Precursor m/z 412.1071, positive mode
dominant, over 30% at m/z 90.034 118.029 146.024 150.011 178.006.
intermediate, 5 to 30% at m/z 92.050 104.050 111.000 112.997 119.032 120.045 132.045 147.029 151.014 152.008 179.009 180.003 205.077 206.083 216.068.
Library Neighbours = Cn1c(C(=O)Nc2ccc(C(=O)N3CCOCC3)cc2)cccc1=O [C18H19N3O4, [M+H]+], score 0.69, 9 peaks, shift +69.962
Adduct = [M+H]+
Candidate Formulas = C14H24Cl2N5O3P (+1.1 ppm), C21H18ClN3O4 (+3.0 ppm), C22H16F3N3S (-4.6 ppm), C14H23FN3O6PS (-7.5 ppm); 200 CHNOPSFCl formulas within 10 ppm
Formula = C21H18ClN3O4
Fragments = 178.006 C9H5ClNO+; 150.011 C8H5ClN+; 146.024 C8H4NO2+; 132.045 C8H6NO+; 120.045 C7H6NO+; 118.029 C7H4NO+; 111.000 C6H4Cl+; 90.034 C6H4N+
Rdbe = 14
Smiles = O=C(Nc1cccc(C(=O)N2CCOCC2)c1)c1cc(-c2cccc(Cl)c2)no1
Instrument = Bruker timsTOF Pro 2
Collision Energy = 60 eV
Ccs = 209.7
